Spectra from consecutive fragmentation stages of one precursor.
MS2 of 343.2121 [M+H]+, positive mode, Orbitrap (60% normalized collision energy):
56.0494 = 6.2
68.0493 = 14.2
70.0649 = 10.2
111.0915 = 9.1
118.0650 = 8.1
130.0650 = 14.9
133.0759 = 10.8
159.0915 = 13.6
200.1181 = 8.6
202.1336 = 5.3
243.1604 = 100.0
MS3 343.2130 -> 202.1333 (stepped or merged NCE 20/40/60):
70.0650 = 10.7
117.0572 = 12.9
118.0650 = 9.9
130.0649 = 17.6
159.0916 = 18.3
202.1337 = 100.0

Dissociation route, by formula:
C19H27N4O2+ -(C7H11NO2)-> C12H16N3+
Deduce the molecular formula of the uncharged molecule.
C19H26N4O2
What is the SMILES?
O(C(=O)N1CCN(c2cc(C)nn2-c2ccccc2)CC1)C(C)(C)C
